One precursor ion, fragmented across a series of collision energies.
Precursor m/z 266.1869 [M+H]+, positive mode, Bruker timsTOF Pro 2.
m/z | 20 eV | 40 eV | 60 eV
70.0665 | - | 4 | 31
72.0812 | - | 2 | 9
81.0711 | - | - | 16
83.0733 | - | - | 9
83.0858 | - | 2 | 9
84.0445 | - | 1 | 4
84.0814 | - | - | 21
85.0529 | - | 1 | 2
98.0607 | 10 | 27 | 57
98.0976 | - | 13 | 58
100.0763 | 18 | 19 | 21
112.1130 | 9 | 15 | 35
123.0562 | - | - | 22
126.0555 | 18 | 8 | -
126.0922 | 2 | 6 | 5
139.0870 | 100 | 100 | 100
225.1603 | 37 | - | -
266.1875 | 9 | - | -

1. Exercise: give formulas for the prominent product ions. 139.0870 C7H11N2O+; 123.0562 C6H7N2O+; 112.1130 C7H14N+; 100.0763 C5H10NO+; 98.0976 C6H12N+; 98.0607 C5H8NO+; 84.0814 C5H10N+; 81.0711 C6H9+
2. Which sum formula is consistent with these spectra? C14H23N3O2
3. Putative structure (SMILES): Cc1noc(C)c1N(C)CC(=O)N1CCCCC1C
